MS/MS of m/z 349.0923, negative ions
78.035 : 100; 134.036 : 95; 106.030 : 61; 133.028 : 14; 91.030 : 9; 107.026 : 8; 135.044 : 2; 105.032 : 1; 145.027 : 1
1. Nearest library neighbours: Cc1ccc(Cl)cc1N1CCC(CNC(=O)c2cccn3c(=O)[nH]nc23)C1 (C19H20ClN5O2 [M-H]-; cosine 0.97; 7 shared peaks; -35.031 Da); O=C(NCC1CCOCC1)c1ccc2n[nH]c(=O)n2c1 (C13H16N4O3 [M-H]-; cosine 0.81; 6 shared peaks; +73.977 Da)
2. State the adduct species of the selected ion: [M-H]-
3. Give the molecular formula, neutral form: C16H13F3N4O2
4. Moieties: amide; benzene ring; pyridine; trifluoromethyl
5. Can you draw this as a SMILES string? CC(NC(=O)c1cccn2c(=O)[nH]nc12)c1cccc(C(F)(F)F)c1
6. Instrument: Bruker timsTOF Pro 2
7. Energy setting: 60 eV
8. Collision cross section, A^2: 183.8
